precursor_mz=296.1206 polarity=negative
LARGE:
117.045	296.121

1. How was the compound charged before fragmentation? [M-H]-
2. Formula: C17H16FN3O
3. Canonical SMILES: CC(Cn1ncc2ccccc21)C(=O)Nc1ccc(F)cc1
4. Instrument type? Orbitrap ID-X
5. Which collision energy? NCE 20
